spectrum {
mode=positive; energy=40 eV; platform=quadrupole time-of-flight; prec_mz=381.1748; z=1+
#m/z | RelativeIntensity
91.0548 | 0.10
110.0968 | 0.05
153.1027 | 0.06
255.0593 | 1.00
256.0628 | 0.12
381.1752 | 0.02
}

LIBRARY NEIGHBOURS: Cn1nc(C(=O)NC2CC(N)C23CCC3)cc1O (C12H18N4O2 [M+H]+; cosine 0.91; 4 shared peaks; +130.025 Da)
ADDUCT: [M+H]+
CANDIDATE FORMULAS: C21H24N4OS (+1.2 ppm), C17H29FO6S (+1.7 ppm), C11H28ClF2N6O2P (+1.9 ppm), C16H30FN2O3PS (-6.2 ppm), C25H26ClF (-8.4 ppm); 86 CHNOPSFCl formulas within 10 ppm
FORMULA: C21H24N4OS
DIAGNOSTIC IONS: 91.0548 = benzyl/tropylium
RDBE: 12
GROUPS: amide; secondary amine; benzene ring; pyrrolidine; thiophene; pyrazole
SMILES: Cc1nn(Cc2ccccc2)c2sc(C(=O)NC3CC4CNC(C4)C3)cc12
NAME: N-{6-azabicyclo[3.2.1]octan-3-yl}-1-benzyl-3-methyl-1H-thieno[2,3-c]pyrazole-5-carboxamide
